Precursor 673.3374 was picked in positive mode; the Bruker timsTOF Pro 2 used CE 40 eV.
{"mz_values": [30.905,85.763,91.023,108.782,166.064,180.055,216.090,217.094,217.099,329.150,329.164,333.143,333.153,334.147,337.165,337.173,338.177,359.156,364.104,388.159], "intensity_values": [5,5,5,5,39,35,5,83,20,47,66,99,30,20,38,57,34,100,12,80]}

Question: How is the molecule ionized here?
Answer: [2M+H]+
Question: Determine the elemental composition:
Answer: C18H22F2N2O2
Question: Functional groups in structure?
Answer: amide; lactam; benzene ring; aryl fluoride
Question: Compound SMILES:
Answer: C1CCC1(C(=O)NC1CCC(=O)NC1(C)C)c1ccc(F)cc1F
Question: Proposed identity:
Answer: 1-(2,4-difluorophenyl)-N-(2,2-dimethyl-6-oxopiperidin-3-yl)cyclobutane-1-carboxamide
